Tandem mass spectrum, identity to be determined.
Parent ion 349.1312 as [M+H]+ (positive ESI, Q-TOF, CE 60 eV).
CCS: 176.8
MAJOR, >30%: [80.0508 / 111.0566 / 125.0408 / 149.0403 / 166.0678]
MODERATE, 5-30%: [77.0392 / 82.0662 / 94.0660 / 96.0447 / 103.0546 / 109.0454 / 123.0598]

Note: [M+H]+ assumed; M = 349.1312 - 1.0073 = 348.1239 Da.
Taking C16H17FN4O4 from the 88 candidates at 10 ppm (+1.6 ppm error, RDBE 10).
Consistent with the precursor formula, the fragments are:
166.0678 C9H9FNO+, loss of C7H9N3O3
149.0403 C9H6FO+, loss of C7H12N4O3
125.0408 C7H6FO+, loss of C9H12N4O3
123.0598 C8H8F+, loss of C8H10N4O4
109.0454 C7H6F+, loss of C9H12N4O4; fluorobenzyl
103.0546 C8H7+, loss of C8H11FN4O4
Explained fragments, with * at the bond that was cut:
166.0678 *N1CCOc2c(F)cccc2C1
149.0403 *CCOc1c(F)cccc1C*
109.0454 *Cc1cccc(F)c1*
Match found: C16H17FN4O4 / O=C(c1cn(C2COCC2O)nn1)N1CCOc2c(F)cccc2C1
